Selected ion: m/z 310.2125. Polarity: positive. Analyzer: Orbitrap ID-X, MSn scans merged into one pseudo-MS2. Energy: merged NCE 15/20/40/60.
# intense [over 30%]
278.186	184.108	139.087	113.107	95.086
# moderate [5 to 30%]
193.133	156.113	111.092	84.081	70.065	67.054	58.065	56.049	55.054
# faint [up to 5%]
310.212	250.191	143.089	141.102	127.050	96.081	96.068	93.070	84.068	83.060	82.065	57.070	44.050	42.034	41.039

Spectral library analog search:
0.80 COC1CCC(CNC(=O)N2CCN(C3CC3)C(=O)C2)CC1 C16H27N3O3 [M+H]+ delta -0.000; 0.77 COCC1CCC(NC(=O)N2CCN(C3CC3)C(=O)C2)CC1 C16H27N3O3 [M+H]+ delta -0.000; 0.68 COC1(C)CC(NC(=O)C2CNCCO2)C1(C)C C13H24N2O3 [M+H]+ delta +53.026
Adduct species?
[M+H]+
Which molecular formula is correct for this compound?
C16H27N3O3
Product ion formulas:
278.186 C15H24N3O2+, 184.108 C8H14N3O2+, 113.107 C6H13N2+
SMILES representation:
COC1(CNC(=O)N2CCN(C3CC3)C(=O)C2)CCCCC1
